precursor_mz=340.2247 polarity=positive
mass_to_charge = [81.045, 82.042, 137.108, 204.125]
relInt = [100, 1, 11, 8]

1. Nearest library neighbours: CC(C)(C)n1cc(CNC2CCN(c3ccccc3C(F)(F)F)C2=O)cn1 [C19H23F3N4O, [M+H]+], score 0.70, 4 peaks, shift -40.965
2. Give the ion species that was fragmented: [M+H]+
3. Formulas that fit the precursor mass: C15H34NO5P (-0.1 ppm), C20H28F3N (+0.1 ppm), C16H34ClNO4 (-0.6 ppm), C18H25N7 (+0.8 ppm), C15H34FN3S2 (-1.2 ppm); 26 CHNOPSFCl formulas within 10 ppm
4. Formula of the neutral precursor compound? C18H25N7
5. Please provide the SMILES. CC(C)(C)n1cc(CN2CCC(Nc3ccc4nccn4n3)C2)cn1
6. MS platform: Bruker timsTOF Pro 2
7. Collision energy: 40 eV
8. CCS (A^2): 184.3
